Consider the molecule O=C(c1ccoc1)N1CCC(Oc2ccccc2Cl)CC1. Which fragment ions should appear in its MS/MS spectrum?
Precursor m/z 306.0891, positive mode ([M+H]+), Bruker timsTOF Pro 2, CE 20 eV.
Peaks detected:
strong (>30%): 95.014 178.087 306.089
medium (5-30%): 124.040
